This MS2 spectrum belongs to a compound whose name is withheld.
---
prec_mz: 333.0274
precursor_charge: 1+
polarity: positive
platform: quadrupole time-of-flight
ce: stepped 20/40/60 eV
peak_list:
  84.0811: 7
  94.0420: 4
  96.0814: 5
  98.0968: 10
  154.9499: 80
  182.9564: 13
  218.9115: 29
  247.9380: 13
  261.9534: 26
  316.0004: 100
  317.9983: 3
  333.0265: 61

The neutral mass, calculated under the [M+H]+ assumption, is 333.0274 - 1.0073 = 332.0201 Da.
The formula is C12H17BrN2O2S (+2.1 ppm, RDBE 5).
Candidate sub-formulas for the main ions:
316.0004 C12H15BrNO2S+, loss of ammonia (H3N)
261.9534 C8H9BrNO2S+, loss of C4H9N
247.9380 C7H7BrNO2S+, loss of C5H11N
218.9115 C6H4BrO2S+, loss of C6H14N2
154.9499 C6H4Br+, loss of C6H14N2O2S
Structural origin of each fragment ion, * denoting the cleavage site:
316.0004 *CC1CCCCN1S(=O)(=O)c1ccccc1Br
261.9534 *CCN(*)S(=O)(=O)c1ccccc1Br
247.9380 *CN(*)S(=O)(=O)c1ccccc1Br
218.9115 *S(=O)(=O)c1ccccc1Br
Answer: C12H17BrN2O2S, NCC1CCCCN1S(=O)(=O)c1ccccc1Br
